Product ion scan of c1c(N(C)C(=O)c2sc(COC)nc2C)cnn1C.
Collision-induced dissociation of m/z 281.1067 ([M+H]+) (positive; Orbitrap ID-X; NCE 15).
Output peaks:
110.0714 10
192.0593 5
208.0543 6
221.0860 4
249.0808 100
281.1074 22
